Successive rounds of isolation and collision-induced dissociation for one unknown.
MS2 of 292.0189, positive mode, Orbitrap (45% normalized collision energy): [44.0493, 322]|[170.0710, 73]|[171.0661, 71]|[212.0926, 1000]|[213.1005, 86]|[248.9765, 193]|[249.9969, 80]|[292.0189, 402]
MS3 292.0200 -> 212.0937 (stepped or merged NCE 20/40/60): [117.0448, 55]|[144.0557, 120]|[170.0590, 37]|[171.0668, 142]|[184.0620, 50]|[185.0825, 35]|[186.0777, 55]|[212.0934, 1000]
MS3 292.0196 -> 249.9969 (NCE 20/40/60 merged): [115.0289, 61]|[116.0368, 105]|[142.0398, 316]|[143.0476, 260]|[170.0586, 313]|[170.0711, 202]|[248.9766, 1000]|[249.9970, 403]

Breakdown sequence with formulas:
C11H11BrN5+ -(BrH)-> C11H10N5+
C11H11BrN5+ -(CH2N2)-> C10H9BrN3+
{"adduct": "[M+H]+", "formula": "C11H10BrN5", "smiles": "Brc1c(NC2=NCCN2)ccc2nccnc12", "name": "brimonidine"}
